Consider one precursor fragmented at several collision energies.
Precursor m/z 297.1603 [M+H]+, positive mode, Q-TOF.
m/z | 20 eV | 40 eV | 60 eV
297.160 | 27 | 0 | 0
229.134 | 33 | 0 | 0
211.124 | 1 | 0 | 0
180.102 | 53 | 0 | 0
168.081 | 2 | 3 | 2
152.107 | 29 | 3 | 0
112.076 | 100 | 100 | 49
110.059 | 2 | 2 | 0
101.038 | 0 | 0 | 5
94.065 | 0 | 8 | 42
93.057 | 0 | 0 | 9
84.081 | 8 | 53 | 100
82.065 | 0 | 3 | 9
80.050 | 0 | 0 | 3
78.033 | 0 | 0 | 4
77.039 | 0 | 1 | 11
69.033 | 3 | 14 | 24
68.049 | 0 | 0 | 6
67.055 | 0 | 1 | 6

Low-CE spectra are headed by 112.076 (C6H10NO+); high-CE spectra are headed by 84.081 (C5H10N+).
- Which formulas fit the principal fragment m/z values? 229.134 C14H17N2O+; 180.102 C10H14NO2+; 152.107 C9H14NO+; 112.076 C6H10NO+; 94.065 C6H8N+; 84.081 C5H10N+; 77.039 C6H5+; 69.033 C4H5O+
- Neutral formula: C18H20N2O2
- Write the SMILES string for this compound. C#Cc1cccc(NC(=O)C2CCN(C(=O)C3CC3)CC2)c1
